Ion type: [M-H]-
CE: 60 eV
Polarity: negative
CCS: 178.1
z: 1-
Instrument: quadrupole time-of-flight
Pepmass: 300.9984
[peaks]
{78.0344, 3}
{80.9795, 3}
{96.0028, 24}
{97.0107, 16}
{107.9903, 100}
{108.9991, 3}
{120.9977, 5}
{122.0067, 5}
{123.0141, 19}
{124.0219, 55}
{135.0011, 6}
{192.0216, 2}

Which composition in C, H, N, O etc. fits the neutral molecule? C10H11ClN4OS2. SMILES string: Cc1nnc(NC(=O)N(C)Cc2ccc(Cl)s2)s1.
